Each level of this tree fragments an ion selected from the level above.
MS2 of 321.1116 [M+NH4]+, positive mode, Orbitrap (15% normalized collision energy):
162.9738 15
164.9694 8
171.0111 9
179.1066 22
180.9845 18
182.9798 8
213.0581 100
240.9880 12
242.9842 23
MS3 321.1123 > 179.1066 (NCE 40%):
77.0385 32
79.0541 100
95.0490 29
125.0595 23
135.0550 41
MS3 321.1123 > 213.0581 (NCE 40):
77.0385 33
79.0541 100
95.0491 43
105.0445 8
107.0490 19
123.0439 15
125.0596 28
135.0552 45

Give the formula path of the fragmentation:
C12H21N2O6S+ -(C2H8N2O3)-> C10H13O3S+
Question: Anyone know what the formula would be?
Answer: C12H17NO6S
Question: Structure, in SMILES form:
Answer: c1(S(=O)(=O)NOCC(=O)O)ccc(OC(C)C)c(C)c1
